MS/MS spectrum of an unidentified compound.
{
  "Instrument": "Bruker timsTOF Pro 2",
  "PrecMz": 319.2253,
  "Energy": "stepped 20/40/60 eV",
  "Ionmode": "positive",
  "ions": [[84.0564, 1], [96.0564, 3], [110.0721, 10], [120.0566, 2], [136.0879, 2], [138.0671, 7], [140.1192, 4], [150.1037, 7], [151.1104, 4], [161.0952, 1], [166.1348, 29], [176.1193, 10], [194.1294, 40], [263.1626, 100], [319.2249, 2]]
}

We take [M+H]+, so the intact neutral weighs 319.2253 - 1.0073 = 318.2180 Da.
13 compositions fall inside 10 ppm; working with C16H26N6O (+3.8 ppm; RDBE 7).
My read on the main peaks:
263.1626 C12H19N6O+, loss of butene (C4H8)
194.1294 C10H16N3O+, loss of C6H11N3
176.1193 C10H14N3+, loss of C6H13N3O
166.1348 C9H16N3+, loss of C7H11N3O
150.1037 C8H12N3+, loss of C8H15N3O
140.1192 C7H14N3+, loss of C9H13N3O
96.0564 C4H6N3+, loss of C12H21N3O
Bond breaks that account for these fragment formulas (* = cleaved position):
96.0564 *C(C)n1cncn1
Formula C16H26N6O - structure CC(C(=O)Nc1cc(C(C)(C)C)nn1C(C)(C)C)n1cncn1.
